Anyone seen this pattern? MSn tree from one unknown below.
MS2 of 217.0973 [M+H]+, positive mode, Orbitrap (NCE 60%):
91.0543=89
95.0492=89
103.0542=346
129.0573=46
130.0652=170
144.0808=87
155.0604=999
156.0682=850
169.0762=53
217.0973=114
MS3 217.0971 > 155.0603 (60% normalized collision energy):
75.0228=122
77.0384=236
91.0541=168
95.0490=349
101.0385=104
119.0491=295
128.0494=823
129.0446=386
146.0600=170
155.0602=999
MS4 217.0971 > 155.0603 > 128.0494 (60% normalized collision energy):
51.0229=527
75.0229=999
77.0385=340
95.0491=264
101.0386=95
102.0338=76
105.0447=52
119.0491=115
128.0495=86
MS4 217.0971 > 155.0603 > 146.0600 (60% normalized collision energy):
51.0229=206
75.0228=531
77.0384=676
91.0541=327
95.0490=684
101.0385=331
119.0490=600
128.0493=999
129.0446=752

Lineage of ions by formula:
C12H13N2O2+ -(C2H6O2)-> C10H7N2+ -(CHN)-> C9H6N+
Formula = C12H12N2O2
Smiles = Cc1ccc(-n2nc(C(=O)O)cc2C)cc1
